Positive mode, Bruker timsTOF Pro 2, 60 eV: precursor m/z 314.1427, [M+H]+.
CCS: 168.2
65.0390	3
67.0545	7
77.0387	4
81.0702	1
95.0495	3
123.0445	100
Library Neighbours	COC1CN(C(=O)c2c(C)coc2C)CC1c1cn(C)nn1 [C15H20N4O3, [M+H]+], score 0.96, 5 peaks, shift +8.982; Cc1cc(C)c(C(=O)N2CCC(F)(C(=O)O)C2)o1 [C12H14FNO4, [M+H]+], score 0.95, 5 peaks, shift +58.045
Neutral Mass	313.1348
Candidate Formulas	C15H23NO4S (+2.1 ppm), C13H25F2NOS2 (+2.7 ppm), C13H26ClFNO2P (-6.2 ppm), C8H20FN7O3S (+7.0 ppm); 32 CHNOPSFCl formulas within 10 ppm
Formula	C15H23NO4S
Groups	amide; sulfone; furan
Smiles	Cc1cc(C)c(C(=O)N(C)C2CCCCC2S(C)(=O)=O)o1
Name	N-(2-methanesulfonylcyclohexyl)-N,3,5-trimethylfuran-2-carboxamide
